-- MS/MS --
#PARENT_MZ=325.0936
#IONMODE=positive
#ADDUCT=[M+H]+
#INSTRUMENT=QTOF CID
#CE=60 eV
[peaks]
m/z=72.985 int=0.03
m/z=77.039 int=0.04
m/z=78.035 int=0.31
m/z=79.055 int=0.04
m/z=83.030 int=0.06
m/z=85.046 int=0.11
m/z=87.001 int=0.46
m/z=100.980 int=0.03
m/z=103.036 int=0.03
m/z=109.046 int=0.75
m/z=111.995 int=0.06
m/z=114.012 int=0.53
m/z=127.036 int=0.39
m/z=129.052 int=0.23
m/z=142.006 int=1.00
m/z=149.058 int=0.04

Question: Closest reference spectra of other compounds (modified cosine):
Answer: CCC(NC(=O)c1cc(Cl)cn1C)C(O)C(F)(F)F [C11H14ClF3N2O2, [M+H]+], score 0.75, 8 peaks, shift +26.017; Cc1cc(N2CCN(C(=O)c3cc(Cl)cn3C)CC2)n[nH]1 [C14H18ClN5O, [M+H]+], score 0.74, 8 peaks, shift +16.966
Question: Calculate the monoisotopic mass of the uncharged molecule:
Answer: 324.0852
Question: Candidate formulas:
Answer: C9H18F2O10 (-1.5 ppm), C13H16ClF3N2O2 (+3.3 ppm), C12H20O8S (-4.8 ppm), C16H12F4N2O (-6.9 ppm), C9H17N4O7P (+8.8 ppm); 73 CHNOPSFCl formulas within 10 ppm
Question: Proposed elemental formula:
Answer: C13H16ClF3N2O2
Question: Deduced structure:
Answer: C1CCC(C(O)C(F)(F)F)N(C(=O)c2cc(Cl)cn2C)C1
